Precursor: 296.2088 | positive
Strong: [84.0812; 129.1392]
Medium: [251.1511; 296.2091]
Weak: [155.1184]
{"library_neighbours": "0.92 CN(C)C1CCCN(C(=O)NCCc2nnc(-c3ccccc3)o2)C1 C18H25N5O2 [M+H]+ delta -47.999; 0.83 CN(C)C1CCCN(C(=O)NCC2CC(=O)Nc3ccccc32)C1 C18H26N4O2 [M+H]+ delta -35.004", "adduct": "[M+H]+", "neutral_mass": "295.2008", "candidate_formulas": "C14H25N5O2 (+2.4 ppm), C12H30N3O3P (-3.2 ppm), C9H26ClN9 (+5.3 ppm), C9H23F2N9 (-9.9 ppm); 8 CHNOPSFCl formulas within 10 ppm", "formula": "C14H25N5O2", "smiles": "COCCn1cc(NC(=O)N2CCCC2CN(C)C)cn1", "instrument": "Bruker timsTOF Pro 2", "collision_energy": "20 eV", "ccs": "175.8"}
